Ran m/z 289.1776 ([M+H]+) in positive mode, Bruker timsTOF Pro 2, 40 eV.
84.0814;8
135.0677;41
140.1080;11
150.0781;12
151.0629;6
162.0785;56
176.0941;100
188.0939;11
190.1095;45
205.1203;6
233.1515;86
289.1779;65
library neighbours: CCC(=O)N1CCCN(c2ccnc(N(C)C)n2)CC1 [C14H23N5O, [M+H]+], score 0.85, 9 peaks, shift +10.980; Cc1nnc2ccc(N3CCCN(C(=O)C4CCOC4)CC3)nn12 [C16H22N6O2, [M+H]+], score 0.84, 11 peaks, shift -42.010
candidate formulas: C14H20N6O (+1.6 ppm), C11H21FN6O2 (-2.4 ppm), C9H20F4N6 (+6.1 ppm), C13H24N2O5 (+6.3 ppm), C16H26F2S (-7.0 ppm); 14 CHNOPSFCl formulas within 10 ppm
formula: C14H20N6O
groups: amide
smiles: CCC(=O)N1CCCN(c2ccc3nnc(C)n3n2)CC1
